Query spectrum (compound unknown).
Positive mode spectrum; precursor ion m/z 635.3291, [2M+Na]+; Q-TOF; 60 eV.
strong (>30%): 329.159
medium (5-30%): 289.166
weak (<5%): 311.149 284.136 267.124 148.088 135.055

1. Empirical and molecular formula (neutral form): C15H22N4O3
2. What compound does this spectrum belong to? 1-(1-cyclopropyl-1H-pyrazole-4-carbonyl)-2-(methoxymethyl)-N-methylpyrrolidine-2-carboxamide
3. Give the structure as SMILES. CNC(=O)C1(COC)CCCN1C(=O)c1cnn(C2CC2)c1
